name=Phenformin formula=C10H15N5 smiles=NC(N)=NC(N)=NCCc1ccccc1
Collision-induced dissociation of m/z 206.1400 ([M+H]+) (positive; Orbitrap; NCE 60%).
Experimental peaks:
strong (>30%): 43.0289 [CH3N2+] 60.0553 [CH6N3+] 105.0696 [C8H9+]
medium (5-30%): 79.0539 [C6H7+] 95.0489 103.0539 [C8H7+]
weak (<5%): 68.0240 [C2H2N3+] 85.0506 [C2H5N4+]
